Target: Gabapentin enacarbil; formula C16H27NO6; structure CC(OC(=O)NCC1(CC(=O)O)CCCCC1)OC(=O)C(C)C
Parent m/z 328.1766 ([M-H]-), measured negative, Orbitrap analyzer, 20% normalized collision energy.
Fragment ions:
strong (>30%): 41.9981 87.0447 196.0974
